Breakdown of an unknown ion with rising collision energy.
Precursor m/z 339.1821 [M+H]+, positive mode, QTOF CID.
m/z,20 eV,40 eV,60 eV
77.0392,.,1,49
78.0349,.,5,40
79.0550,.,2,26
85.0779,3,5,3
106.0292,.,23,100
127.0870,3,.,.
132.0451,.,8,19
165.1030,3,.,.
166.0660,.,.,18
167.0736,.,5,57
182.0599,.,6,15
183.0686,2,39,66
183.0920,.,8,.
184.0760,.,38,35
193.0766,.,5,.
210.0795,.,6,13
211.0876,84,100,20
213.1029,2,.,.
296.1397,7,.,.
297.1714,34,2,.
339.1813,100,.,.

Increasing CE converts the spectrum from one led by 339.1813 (C19H23N4O2+) to one led by 106.0292 (C6H4NO+).
{"fragments": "297.1714 C17H21N4O+, 211.0876 C13H11N2O+, 210.0795 C13H10N2O+, 184.0760 C12H10NO+, 182.0599 C12H8NO+, 132.0451 C8H6NO+, 106.0292 C6H4NO+, 79.0550 C6H7+", "formula": "C19H22N4O2", "smiles": "CC(=O)N1CCN(Cc2cccc(NC(=O)c3ccncc3)c2)CC1"}
